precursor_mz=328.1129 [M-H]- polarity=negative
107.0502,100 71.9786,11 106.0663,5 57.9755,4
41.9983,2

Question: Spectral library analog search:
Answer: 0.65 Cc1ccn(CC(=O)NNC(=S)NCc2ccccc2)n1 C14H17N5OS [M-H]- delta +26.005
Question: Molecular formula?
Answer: C17H19N3O2S
Question: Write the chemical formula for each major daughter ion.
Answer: 107.0502 C7H7O-, 106.0663 C7H8N-, 71.9786 CN2S-
Question: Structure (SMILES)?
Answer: Cc1cccc(OCC(=O)NNC(=S)NCc2ccccc2)c1
Question: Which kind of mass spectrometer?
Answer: Orbitrap ID-X
Question: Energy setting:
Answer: NCE 60
